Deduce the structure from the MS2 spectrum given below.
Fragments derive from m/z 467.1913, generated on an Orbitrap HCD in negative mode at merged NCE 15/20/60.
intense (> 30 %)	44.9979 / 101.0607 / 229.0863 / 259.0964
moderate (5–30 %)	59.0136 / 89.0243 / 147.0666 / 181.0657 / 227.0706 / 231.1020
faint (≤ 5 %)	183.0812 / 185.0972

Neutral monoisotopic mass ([M+HCOO]-): 467.1913 - 44.9982 = 422.1931 Da
With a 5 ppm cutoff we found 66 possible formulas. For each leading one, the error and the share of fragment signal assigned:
C21H25F3N4O2 +0.3 ppm, 100%
C19H22N10O2 +0.9 ppm, 100%
C22H30O8 -2.3 ppm, 99%
Fragment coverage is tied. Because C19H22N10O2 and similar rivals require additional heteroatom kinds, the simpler C22H30O8 is chosen (-2.3 ppm; RDBE 8).
Assign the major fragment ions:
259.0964 C15H15O4-, loss of C8H16O6
231.1020 C14H15O3-, loss of C9H16O7
229.0863 C14H13O3-, loss of C9H18O7
101.0607 C5H9O2-, loss of C18H22O8
59.0136 C2H3O2-, loss of C21H28O8; acetate or sugar cross-ring ion
44.9979 CHO2-, loss of C22H30O8
Here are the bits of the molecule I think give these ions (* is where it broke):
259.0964 *C1C(CO)=CCCC(CO)=CC2OC(=O)C(=C)C2C1*
101.0607 *OC(=O)C(C)CC
59.0136 *OC(C)=O
Structural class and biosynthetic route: Terpenoids; Sesquiterpenoids
Anyone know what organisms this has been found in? Acanthospermum hispidum
The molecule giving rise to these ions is CC(CC)C(=O)OC1C(OC(C)=O)C(CO)=CCCC(CO)=CC2OC(=O)C(=C)C21 (C22H30O8).
